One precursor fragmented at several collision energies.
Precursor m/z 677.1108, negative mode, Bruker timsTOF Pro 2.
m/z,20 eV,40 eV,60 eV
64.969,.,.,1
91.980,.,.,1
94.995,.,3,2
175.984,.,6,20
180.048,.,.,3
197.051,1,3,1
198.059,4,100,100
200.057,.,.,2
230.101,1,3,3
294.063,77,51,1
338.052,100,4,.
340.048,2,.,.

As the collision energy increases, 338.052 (C15H16NO4S2-) gives way to 198.059 (C9H12NO2S-) as the dominant ion.
{"adduct": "[2M-H]-", "formula": "C15H17NO4S2", "smiles": "Cc1ccc(S(=O)(=O)NCCc2ccc(CC(=O)O)cc2)s1"}
